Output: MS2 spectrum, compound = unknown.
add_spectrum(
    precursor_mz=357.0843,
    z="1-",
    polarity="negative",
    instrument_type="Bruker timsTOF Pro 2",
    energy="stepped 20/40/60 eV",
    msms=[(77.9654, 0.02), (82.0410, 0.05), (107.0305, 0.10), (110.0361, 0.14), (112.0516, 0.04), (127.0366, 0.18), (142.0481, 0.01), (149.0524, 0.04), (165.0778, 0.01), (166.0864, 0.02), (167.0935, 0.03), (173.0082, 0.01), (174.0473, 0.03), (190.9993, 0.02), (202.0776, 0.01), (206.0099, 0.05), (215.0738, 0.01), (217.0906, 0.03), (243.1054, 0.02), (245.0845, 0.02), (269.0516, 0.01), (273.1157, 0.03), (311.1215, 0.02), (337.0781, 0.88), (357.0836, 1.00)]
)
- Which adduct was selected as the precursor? [M-H]-
- Neutral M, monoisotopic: 358.0911
- What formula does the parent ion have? C14H15F2N4O3S-
- Formula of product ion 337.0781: C14H14FN4O3S-
- Annotated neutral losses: FH (hydrogen fluoride) to 337.0781
- Deduce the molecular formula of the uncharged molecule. C14H16F2N4O3S
- Degrees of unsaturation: 8
- Detected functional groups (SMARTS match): sulfonamide; benzene ring; aryl fluoride
- 2D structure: Cc1n[nH]c(C2OCCC2NS(=O)(=O)c2cc(F)c(C)cc2F)n1
